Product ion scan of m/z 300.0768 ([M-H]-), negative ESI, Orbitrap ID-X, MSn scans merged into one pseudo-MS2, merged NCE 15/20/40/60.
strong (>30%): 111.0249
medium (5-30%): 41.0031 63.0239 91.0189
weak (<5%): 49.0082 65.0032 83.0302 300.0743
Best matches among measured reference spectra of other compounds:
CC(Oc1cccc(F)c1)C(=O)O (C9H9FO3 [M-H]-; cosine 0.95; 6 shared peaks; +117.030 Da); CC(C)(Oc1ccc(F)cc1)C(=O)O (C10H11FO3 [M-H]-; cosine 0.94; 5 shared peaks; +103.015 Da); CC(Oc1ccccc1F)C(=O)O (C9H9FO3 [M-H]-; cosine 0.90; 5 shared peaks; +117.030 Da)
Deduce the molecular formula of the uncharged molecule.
C13H11F4N3O
Peak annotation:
111.0249 C6H4FO-; 91.0189 C6H3O-; 63.0239 C5H3-; 41.0031 C2HO-
From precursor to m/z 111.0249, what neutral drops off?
C7H6F3N3
SMILES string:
Fc1ccc(OCCNc2cc(C(F)(F)F)ncn2)cc1
Best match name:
N-[2-(4-fluorophenoxy)ethyl]-6-(trifluoromethyl)pyrimidin-4-amine
